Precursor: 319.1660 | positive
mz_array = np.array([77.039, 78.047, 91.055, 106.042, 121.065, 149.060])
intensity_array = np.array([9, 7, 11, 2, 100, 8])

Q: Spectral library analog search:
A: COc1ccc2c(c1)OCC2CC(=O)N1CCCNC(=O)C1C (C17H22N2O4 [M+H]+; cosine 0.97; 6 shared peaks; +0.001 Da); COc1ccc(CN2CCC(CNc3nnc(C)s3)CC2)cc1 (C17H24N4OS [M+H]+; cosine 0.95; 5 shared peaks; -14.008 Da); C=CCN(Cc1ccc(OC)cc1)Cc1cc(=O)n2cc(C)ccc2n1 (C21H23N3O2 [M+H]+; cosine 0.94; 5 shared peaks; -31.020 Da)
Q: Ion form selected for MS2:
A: [M+H]+
Q: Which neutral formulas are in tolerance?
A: C17H22N2O4 (+2.4 ppm), C11H23N6O3P (+5.7 ppm), C18H23FN2S (+6.7 ppm); 33 CHNOPSFCl formulas within 10 ppm
Q: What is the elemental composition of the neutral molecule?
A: C17H22N2O4
Q: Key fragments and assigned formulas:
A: 149.060 C9H9O2+, 121.065 C8H9O+, 91.055 C7H7+, 78.047 C6H6+, 77.039 C6H5+
Q: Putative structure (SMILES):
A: COc1ccc2c(c1)OCC2CC(=O)N1CCN(C)C(=O)C1C
Q: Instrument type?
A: Bruker timsTOF Pro 2
Q: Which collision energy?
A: 60 eV
Q: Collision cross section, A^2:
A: 172.1
